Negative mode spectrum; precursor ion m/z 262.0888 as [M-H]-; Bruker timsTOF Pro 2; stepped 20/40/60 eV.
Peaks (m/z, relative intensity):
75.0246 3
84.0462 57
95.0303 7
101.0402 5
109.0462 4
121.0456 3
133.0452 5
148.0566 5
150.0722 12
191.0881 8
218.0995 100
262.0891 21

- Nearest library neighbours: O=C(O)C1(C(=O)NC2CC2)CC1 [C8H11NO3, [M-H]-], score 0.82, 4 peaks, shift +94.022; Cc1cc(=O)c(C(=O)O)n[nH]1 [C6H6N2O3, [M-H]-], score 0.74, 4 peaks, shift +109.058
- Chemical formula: C14H14FNO3
- Give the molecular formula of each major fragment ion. 218.0995 C13H13FNO-; 150.0722 C9H9FN-; 84.0462 C4H6NO-
- Can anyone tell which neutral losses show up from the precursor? CO2 (carbon dioxide) to 218.0995
- Inferred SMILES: c1ccc(C2CC2NC(=O)C2(C(=O)O)CC2)cc1F
- So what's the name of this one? 1-{[2-(3-fluorophenyl)cyclopropyl]carbamoyl}cyclopropane-1-carboxylic acid
